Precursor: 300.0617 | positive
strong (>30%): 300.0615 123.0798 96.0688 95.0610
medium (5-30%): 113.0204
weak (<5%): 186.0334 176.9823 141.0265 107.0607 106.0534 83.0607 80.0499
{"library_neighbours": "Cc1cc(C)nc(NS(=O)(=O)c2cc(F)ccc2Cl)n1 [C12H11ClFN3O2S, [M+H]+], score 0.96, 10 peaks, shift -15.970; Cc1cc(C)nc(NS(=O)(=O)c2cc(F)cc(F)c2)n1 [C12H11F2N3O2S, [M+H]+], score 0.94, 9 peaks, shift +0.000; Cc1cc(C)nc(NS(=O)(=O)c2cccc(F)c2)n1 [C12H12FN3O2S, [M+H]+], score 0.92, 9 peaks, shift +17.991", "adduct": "[M+H]+", "neutral_mass": "299.0540", "candidate_formulas": "C12H11F2N3O2S (+1.4 ppm), C9H10ClN7O3 (+3.5 ppm), C6H13F4N3O4S (-6.2 ppm), C9H15FNO7P (-8.7 ppm); 53 CHNOPSFCl formulas within 10 ppm", "formula": "C12H11F2N3O2S", "fragments": "186.0334 C6H8N3O2S+; 176.9823 C6H3F2O2S+; 113.0204 C6H3F2+", "smiles": "Cc1cc(C)nc(NS(=O)(=O)c2cccc(F)c2F)n1", "name": "N-(4,6-dimethylpyrimidin-2-yl)-2,3-difluorobenzene-1-sulfonamide", "instrument": "Bruker timsTOF Pro 2", "collision_energy": "20/40/60 eV combined", "ccs": "158.7"}
